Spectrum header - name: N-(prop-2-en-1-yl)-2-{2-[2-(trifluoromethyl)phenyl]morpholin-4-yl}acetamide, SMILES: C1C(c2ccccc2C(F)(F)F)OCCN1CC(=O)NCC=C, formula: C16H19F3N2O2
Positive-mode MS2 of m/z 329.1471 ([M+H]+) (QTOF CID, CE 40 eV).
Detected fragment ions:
# STRONG [30-100%]
214.0844 [C11H11F3N+], 244.0953 [C12H13F3NO+]
# MEDIUM [5-30%]
148.0567, 153.0518, 159.0423 [C8H6F3+], 180.0627, 194.0788, 198.0534 [C10H7F3N+], 199.0607 [C10H8F3N+], 200.0686 [C10H9F3N+]
